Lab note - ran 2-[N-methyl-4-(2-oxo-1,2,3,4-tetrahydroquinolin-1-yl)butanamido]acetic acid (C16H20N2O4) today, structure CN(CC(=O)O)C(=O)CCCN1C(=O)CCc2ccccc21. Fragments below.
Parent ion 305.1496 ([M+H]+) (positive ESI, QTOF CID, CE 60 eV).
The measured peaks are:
170.097:537[C12H12N+] 132.081:999[C9H10N+] 131.073:111[C9H9N+] 130.066:175[C9H8N+] 117.058:251[C8H7N+]
